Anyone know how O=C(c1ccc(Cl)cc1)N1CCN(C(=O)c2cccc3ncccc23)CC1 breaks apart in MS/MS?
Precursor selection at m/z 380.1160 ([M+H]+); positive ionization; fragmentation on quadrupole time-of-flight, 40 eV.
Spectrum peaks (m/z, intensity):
big peaks: m/z 158.060 [C10H8NO+]
mid-size peaks: m/z 138.995 [C7H4ClO+], 130.066 [C9H8N+]
small peaks: m/z 156.044 [C10H6NO+], 380.116 [C21H19ClN3O2+]
